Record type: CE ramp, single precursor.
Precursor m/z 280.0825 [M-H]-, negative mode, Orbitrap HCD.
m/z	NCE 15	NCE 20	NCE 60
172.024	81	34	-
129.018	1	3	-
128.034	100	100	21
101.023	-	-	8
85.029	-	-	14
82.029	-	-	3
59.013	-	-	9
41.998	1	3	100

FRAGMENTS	41.998 CNO-
FORMULA	C13H15NO6
NAME	N-[(Benzyloxy)carbonyl]glutamic acid
SMILES	O=C(O)CCC(NC(=O)OCc1ccccc1)C(=O)O
